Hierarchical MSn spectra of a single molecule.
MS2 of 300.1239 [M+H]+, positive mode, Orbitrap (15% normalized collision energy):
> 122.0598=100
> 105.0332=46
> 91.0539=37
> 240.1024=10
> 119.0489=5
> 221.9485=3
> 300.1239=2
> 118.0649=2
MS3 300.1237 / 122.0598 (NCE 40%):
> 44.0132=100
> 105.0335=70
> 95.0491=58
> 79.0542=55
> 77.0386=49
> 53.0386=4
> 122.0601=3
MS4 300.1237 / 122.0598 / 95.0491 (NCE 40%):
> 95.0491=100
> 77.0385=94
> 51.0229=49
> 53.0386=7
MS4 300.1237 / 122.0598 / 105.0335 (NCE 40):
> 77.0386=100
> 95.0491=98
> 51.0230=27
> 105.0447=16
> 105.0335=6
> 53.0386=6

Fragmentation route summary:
C17H18NO4+, minus C10H10O3 gives C7H8NO+, minus CHN gives C6H7O+
C17H18NO4+, minus C10H10O3 gives C7H8NO+, minus H3N gives C7H5O+
1. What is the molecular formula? C17H17NO4
2. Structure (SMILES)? C(=O)(NC(c1ccccc1)C(O)C(=O)OC)c1ccccc1
